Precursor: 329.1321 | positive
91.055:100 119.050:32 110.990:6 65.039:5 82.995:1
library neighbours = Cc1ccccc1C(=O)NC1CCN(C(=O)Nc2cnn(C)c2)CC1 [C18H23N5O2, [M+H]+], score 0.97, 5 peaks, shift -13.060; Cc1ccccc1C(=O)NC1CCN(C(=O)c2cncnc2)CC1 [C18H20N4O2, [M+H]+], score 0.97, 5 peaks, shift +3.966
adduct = [M+H]+
formula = C18H20N2O2S
fragments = 119.050 C8H7O+; 110.990 C5H3OS+; 91.055 C7H7+; 65.039 C5H5+
smiles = Cc1ccc(C(=O)N2CCC(NC(=O)c3ccsc3)CC2)cc1
instrument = Bruker timsTOF Pro 2
collision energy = 60 eV
ccs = 182.3
